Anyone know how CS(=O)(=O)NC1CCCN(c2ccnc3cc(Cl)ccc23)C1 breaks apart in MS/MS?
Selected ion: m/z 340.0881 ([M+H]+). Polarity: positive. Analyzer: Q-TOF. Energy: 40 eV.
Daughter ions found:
177.0343 ... 28; 190.0384 ... 16; 191.0373 ... 48 C10H8ClN2+; 203.0377 ... 25 C11H8ClN2+; 204.0449 ... 33; 205.0537 ... 43 C11H10ClN2+; 206.0484 ... 20; 217.0525 ... 14 C12H10ClN2+; 232.0715 ... 17; 245.0835 ... 19 C14H14ClN2+; 246.0803 ... 15 C13H13ClN3+; 260.0947 ... 20 C14H15ClN3+; 340.0883 ... 100 C15H19ClN3O2S+
CCS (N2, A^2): 172.4
